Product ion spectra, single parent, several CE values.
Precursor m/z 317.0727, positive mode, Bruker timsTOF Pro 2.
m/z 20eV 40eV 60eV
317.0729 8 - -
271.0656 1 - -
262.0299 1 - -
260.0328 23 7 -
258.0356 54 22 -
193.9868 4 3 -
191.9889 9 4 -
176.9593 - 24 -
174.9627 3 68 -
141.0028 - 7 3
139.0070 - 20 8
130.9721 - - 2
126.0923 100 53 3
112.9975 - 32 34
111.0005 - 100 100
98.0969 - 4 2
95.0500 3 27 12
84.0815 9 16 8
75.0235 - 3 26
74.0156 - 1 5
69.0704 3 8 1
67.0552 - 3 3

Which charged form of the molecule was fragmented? [M+H]+. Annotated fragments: 258.0356 C11H13ClNO2S+; 174.9627 C6H4ClO2S+; 126.0923 C7H12NO+; 95.0500 C6H7O+; 84.0815 C5H10N+; 75.0235 C6H3+. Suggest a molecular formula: C13H17ClN2O3S. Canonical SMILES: CNC(=O)C1(NS(=O)(=O)c2ccccc2Cl)CCCC1.
